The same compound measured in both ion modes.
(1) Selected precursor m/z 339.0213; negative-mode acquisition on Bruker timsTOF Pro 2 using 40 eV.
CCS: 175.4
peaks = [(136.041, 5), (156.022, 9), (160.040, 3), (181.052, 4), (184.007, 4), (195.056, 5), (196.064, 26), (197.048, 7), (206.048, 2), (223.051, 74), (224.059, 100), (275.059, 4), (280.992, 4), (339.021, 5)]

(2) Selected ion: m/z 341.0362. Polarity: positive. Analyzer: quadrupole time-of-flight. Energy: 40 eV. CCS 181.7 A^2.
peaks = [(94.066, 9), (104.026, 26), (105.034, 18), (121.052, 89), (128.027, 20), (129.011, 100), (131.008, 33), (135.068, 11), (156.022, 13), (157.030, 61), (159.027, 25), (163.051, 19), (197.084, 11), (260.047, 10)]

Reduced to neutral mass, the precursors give 340.0286 from 339.0213 as [M-H]-, 340.0289 from 341.0362 as [M+H]+.
1. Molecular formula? C14H13ClN2O4S
2. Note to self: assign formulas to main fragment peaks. from the [M+H]+ precursor, 156.022 C7H7ClNO+; 129.011 C6H6ClO+; 128.027 C6H7ClN+; 105.034 C7H5O+; 94.066 C6H8N+
3. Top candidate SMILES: COc1ccc(Cl)c(NS(=O)(=O)c2ccc(C(N)=O)cc2)c1
4. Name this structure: 4-[(2-chloro-5-methoxyphenyl)sulfamoyl]benzamide
